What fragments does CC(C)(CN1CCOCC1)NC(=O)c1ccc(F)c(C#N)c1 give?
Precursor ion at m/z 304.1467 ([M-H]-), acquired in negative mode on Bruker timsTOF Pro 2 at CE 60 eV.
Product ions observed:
| mass/charge | height % |
| :--- | :--- |
| 74.0047 | 59 |
| 100.0197 | 100 |
| 120.0257 | 28 |
